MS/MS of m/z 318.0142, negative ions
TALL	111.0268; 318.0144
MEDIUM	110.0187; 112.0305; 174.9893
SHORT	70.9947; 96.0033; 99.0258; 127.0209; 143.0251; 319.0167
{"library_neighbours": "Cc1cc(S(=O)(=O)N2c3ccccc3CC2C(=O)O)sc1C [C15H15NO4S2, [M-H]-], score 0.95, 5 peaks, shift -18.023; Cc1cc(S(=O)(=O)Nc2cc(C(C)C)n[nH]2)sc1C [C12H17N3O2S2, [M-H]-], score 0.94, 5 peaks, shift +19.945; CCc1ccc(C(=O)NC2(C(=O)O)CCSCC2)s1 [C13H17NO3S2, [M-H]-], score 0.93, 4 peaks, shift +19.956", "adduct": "[M-H]-", "formula": "C11H14ClN3O2S2", "smiles": "Cc1cc(S(=O)(=O)Nc2c(Cl)c(C)nn2C)sc1C", "instrument": "Bruker timsTOF Pro 2", "collision_energy": "40 eV", "ccs": "177.6"}
